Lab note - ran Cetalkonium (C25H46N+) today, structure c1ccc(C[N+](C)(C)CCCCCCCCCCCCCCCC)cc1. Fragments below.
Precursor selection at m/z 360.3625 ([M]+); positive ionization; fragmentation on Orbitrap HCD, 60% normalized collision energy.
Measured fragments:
|mass|Abund|
|:---|:---|
|58.0648|42|
|65.0383|3|
|91.0538|100|
|268.2993|4|
